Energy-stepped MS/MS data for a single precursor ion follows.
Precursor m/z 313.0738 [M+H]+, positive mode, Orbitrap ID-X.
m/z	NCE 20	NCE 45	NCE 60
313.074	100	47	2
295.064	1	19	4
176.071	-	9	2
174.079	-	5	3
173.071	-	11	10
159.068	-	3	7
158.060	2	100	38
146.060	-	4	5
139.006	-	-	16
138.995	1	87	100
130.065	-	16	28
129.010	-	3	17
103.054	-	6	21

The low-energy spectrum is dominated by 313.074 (C17H14ClN2O2+), the high-energy spectrum by 138.995 (C7H4ClO+).
Fragments	295.064 C17H12ClN2O+, 173.071 C10H9N2O+, 158.060 C10H8NO+, 138.995 C7H4ClO+, 130.065 C9H8N+
Formula	C17H13ClN2O2
Smiles	O=C(NCc1cncc(-c2ccco2)c1)c1cccc(Cl)c1
